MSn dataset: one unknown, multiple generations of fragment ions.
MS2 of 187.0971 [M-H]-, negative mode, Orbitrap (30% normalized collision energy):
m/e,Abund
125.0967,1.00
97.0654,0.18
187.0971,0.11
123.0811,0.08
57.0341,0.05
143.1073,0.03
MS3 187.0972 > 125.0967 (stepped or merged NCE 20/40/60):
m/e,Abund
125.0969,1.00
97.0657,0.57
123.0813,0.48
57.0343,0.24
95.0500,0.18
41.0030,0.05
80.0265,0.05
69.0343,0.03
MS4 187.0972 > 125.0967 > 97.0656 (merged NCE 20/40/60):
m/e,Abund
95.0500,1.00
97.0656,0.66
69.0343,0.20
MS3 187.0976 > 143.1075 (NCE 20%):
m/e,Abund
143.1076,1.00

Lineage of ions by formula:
C9H15O4- -(CH2O3)-> C8H13O- -(C2H4)-> C6H9O-
C9H15O4- -(CO2)-> C8H15O2-
Formula: C9H16O4
Smiles: O=C(O)CCCCCCCC(=O)O
Name: azelaic acid
Reported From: Homo sapiens, Fritillaria monantha, Fritillaria hupehensis
